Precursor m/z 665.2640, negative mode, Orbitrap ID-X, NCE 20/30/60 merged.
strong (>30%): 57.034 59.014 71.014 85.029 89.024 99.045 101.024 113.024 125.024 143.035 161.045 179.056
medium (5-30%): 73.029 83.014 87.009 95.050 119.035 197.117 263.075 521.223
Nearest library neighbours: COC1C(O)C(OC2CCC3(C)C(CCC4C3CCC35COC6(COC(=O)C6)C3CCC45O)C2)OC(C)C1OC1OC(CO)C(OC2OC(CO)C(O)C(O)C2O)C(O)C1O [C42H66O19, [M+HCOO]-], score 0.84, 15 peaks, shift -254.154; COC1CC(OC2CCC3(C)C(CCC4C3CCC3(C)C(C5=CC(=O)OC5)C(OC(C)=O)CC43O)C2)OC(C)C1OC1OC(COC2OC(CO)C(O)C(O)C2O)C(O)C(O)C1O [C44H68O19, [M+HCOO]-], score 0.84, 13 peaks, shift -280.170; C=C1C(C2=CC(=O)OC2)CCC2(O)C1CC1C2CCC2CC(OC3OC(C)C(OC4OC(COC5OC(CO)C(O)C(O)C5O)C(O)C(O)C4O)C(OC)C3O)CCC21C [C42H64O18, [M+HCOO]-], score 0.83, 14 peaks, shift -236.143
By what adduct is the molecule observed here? [M-H]-
Composition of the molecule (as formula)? C29H46O17
Major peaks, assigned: 161.045 C6H9O5-, 101.024 C4H5O3-, 71.014 C3H3O2-, 59.014 C2H3O2-, 57.034 C3H5O-
Assign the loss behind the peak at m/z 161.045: C23H36O12
Assigned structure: OC(C)(CC(=O)O)CC(=O)OCC1OC(OC(C)(C=C)CCC=C(C)C(=O)OC)C(O)C(O)C1OC1OC(CO)C(O)C(O)C1O
